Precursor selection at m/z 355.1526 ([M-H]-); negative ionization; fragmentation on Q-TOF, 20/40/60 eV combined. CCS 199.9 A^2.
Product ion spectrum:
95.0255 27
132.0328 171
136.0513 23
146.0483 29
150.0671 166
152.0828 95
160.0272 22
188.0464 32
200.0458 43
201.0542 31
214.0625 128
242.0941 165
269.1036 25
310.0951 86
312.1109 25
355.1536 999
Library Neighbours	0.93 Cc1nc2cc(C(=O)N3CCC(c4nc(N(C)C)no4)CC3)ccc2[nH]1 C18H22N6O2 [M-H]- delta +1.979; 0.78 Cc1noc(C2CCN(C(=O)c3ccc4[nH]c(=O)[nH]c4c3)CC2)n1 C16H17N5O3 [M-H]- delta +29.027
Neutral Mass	356.1597
Formula	C17H20N6O3
Fragments	242.0941 C13H12N3O2-, 214.0625 C11H8N3O2-, 150.0671 C7H8N3O-
Rdbe	11
Smiles	CN(C)c1noc(C2CCN(C(=O)c3ccc4[nH]c(=O)[nH]c4c3)CC2)n1
Name	5-{4-[3-(dimethylamino)-1,2,4-oxadiazol-5-yl]piperidine-1-carbonyl}-2,3-dihydro-1H-1,3-benzodiazol-2-one
